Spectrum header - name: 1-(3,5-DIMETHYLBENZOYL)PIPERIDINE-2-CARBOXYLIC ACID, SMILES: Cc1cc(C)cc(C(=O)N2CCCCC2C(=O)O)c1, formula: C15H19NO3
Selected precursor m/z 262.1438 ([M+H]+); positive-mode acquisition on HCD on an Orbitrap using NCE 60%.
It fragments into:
strong (>30%): 79.054 [C6H7+] 105.070 [C8H9+] 123.080 133.065 [C9H9O+]
medium (5-30%): 95.049 [C6H7O+] 103.054 [C8H7+]
weak (<5%): 77.038 [C6H5+] 84.081 [C5H10N+]
